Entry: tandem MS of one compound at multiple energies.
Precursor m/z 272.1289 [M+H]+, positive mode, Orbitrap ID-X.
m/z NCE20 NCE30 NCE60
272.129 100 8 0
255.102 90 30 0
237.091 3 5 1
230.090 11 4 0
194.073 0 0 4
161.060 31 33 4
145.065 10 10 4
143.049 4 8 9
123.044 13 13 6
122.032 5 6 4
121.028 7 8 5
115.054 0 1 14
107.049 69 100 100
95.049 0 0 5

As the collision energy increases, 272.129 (C16H18NO3+) gives way to 107.049 (C7H7O+) as the dominant ion.
Interpreted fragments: 255.102 C16H15O3+; 161.060 C10H9O2+; 145.065 C10H9O+; 123.044 C7H7O2+; 115.054 C9H7+; 107.049 C7H7O+. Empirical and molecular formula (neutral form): C16H17NO3. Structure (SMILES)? Oc1ccc(CC2NCCc3cc(O)c(O)cc32)cc1. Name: Norcoclaurine.
